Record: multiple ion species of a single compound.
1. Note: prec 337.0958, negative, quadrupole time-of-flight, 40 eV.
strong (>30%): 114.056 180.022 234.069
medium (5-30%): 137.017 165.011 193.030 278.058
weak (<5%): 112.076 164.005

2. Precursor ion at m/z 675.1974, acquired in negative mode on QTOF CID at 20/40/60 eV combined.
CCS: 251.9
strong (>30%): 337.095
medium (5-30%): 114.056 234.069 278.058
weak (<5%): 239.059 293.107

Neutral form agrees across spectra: 338.1031 from 337.0958 as [M-H]-; 338.1023 from 675.1974 as [2M-H]-.
FORMULA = C16H19ClN2O4
FRAGMENTS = from the [2M-H]- precursor, 337.095 C16H18ClN2O4-; 293.107 C15H18ClN2O2-; 278.058 C14H13ClNO3-; 234.069 C13H13ClNO-; 114.056 C5H8NO2-
SMILES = CC(=O)NC(CC(=O)N1CCC(C(=O)O)C1)c1ccc(Cl)cc1
